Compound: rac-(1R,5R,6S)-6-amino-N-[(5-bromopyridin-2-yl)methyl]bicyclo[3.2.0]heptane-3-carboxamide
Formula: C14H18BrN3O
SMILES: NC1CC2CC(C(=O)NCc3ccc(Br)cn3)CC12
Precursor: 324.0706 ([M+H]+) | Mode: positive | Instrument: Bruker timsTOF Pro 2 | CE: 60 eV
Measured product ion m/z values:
67.055 2 C5H7+
77.039 100 C6H5+
78.047 3 C6H6+
90.034 17 C6H4N+
91.042 23 C6H5N+
91.055 92 C7H7+
93.070 31 C7H9+
110.097 20 C7H12N+
138.092 5 C8H12NO+
142.950 20
169.961 99 C6H5BrN+
186.987 4 C6H8BrN2+
187.970 4
CCS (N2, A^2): 172.5
